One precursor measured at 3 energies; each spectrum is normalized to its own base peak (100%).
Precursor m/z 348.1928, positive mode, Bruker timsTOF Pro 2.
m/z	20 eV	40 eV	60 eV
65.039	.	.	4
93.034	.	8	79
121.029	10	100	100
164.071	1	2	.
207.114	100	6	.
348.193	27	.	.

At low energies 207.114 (C11H15N2O2+) dominates the spectrum; 121.029 (C7H5O2+) does so at high energies.
How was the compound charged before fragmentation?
[M+H]+
Formula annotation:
C18H25N3O4
In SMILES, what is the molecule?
CC(NC(=O)N1CCN(C(=O)c2cccc(O)c2)CC1)C1CCCO1
